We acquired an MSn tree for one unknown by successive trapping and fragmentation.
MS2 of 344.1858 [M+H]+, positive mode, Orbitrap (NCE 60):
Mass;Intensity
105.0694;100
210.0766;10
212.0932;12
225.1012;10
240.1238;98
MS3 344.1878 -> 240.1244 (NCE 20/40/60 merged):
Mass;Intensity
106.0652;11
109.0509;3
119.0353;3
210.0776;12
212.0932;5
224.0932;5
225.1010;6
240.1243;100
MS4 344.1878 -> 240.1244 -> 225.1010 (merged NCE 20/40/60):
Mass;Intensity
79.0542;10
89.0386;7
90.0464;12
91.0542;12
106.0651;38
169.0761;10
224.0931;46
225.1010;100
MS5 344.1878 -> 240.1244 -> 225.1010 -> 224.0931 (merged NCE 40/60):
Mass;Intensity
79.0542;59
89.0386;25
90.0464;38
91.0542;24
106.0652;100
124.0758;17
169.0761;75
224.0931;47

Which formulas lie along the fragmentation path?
C21H22N5+ -(C8H8)-> C13H14N5+ -(CH3)-> C12H11N5+ -(H)-> C12H10N5+
1. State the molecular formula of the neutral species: C21H21N5
2. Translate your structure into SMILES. c1cc(Nc2ncnc3c2cnn3Cc2ccc(C)cc2)ccc1CC
